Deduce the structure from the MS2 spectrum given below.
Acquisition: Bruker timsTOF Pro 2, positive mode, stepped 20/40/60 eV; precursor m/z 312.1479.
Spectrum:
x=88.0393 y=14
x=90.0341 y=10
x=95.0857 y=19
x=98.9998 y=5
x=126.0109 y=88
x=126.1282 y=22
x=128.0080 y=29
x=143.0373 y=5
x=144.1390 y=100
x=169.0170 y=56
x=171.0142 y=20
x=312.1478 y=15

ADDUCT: [M+H]+
FORMULA: C15H22ClN3O2
SMILES: CN(CC1CCCCC1O)C(=O)NCc1ccc(Cl)cn1
